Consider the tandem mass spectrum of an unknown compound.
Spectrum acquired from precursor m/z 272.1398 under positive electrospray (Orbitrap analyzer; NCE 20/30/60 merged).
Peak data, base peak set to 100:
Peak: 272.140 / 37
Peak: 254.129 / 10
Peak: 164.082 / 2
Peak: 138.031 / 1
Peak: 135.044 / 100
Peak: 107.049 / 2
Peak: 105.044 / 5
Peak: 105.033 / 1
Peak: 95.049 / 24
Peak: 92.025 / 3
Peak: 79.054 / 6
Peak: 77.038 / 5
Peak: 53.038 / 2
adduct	[M+H]+
neutral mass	271.1321
precursor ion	C15H18N3O2+
fragments	254.129 C15H16N3O+, 135.044 C8H7O2+, 105.044 C6H5N2+, 95.049 C6H7O+, 92.025 C6H4O+, 79.054 C6H7+, 77.038 C6H5+
neutral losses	H2O (water) to 254.129
diagnostic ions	135.044 = methylenedioxybenzyl or methoxybenzoyl; 77.038 = phenyl
formula	C15H17N3O2
rdbe	9
groups	amide, methoxy, benzene ring, pyrazole
smiles	COc1ccccc1C(=O)Nc1n[nH]c(C2CC2)c1C
